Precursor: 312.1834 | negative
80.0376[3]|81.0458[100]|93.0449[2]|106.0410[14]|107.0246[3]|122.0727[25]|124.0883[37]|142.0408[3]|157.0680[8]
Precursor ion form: [M-H]-. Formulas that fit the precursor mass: C17H23N5O (+1.3 ppm), C13H28FNO6 (+1.9 ppm), C17H31NS2 (+2.8 ppm), C14H29F2NO2S (+6.3 ppm); 18 CHNOPSFCl formulas within 10 ppm. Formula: C17H23N5O. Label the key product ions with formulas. 124.0883 C6H10N3-, 122.0727 C6H8N3-, 106.0410 C5H4N3-, 81.0458 C4H5N2-, 80.0376 C4H4N2-. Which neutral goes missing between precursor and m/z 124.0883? C11H12N2O. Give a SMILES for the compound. c1cc(CCC(=O)NC2CNCC2n2ccnn2)c(C)cc1C. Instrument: Bruker timsTOF Pro 2. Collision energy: 60 eV. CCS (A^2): 179.5.
